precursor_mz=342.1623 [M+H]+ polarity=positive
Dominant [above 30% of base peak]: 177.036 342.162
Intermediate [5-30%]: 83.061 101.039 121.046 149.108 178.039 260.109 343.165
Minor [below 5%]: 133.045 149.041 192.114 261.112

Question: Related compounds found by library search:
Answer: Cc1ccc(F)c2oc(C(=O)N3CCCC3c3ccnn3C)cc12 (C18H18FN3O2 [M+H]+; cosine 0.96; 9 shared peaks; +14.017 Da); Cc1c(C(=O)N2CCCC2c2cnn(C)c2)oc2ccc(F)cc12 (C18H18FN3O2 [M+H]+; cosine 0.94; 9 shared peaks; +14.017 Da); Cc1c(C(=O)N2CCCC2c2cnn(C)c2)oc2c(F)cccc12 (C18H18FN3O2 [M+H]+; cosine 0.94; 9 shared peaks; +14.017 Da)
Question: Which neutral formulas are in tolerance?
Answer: C13H28ClN3O3S (+3.0 ppm), C19H20FN3O2 (+3.1 ppm), C18H28ClNOS (-8.8 ppm); 43 CHNOPSFCl formulas within 10 ppm
Question: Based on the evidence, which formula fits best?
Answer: C19H20FN3O2
Question: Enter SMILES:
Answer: Cc1c(C(=O)N2CCCCC2c2ccnn2C)oc2ccc(F)cc12
Question: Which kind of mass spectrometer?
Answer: Bruker timsTOF Pro 2
Question: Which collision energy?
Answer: stepped 20/40/60 eV
Question: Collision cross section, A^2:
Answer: 185.2
